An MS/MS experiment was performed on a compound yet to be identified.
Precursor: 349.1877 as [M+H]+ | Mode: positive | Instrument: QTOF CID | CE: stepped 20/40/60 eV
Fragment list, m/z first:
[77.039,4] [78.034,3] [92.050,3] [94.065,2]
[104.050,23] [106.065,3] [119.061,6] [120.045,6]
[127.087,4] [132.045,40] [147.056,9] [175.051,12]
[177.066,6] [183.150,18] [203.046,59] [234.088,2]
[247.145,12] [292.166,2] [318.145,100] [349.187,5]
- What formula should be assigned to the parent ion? C17H25N4O4+
- Fragment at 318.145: C16H20N3O4+
- Which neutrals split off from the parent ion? CH5N (methylamine) to 318.145
- Anyone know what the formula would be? C17H24N4O4
- Write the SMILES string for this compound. CNC(=O)NC(=O)CNc1cccc(C(=O)N2CCC(CO)CC2)c1
